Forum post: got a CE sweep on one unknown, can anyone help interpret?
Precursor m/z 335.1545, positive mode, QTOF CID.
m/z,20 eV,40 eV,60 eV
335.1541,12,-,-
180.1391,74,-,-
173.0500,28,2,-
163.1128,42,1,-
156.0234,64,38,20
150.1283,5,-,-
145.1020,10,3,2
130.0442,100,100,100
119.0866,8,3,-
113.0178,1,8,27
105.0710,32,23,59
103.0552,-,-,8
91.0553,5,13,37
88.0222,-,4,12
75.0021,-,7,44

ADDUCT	[M+H]+
FORMULA	C16H22N4O2S
SMILES	c1(CC)nnc(NC(=O)NC(c2ccccc2)C(C)(C)CO)s1
